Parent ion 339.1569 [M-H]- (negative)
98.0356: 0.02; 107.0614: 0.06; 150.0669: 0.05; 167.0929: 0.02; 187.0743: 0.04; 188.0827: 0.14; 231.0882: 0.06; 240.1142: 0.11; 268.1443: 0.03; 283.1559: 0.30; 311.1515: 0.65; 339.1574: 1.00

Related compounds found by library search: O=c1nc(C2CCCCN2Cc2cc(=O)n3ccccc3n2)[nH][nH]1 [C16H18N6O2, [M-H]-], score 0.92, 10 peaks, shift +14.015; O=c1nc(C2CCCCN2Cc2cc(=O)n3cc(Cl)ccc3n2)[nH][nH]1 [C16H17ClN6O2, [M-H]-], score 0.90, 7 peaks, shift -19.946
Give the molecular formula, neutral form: C17H20N6O2
Propose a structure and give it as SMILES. Cc1ccc2nc(CN3CCCCC3c3nc(=O)[nH][nH]3)cc(=O)n2c1
Which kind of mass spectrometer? Bruker timsTOF Pro 2
Which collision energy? 20/40/60 eV combined
Collision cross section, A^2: 192.2
